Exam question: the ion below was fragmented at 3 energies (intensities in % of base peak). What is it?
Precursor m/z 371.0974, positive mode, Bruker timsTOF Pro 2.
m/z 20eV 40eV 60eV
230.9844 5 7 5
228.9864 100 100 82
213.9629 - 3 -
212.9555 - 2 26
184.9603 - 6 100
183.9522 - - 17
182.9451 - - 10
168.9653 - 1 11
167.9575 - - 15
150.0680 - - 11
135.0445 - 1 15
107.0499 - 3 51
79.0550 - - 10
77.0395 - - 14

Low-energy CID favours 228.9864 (C9H10BrO2+), whereas high-energy CID favours 184.9603 (C7H6BrO+).
ADDUCT	[M+H]+
FRAGMENTS	228.9864 C9H10BrO2+; 212.9555 C8H6BrO2+; 184.9603 C7H6BrO+; 183.9522 C7H5BrO+; 182.9451 C7H4BrO+; 168.9653 C7H6Br+; 167.9575 C7H5Br+; 150.0680 C9H10O2+
FORMULA	C16H23BrN2O3
SMILES	COc1cc(Br)c(CNC2CCN(C(C)=O)CC2)cc1OC
